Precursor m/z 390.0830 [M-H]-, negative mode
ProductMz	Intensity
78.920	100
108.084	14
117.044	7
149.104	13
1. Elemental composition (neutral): C18H22BrN3O2
2. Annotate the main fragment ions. 78.920 Br-
3. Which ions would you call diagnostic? 78.920 = bromide
4. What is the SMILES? CC(C)n1cc(C2OCCC2C(=O)NCc2ccc(Br)cc2)cn1
5. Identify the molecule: (2S,3S)-N-[(4-bromophenyl)methyl]-2-[1-(propan-2-yl)-1H-pyrazol-4-yl]oxolane-3-carboxamide
6. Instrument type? Bruker timsTOF Pro 2
7. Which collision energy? 60 eV
8. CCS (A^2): 188.2
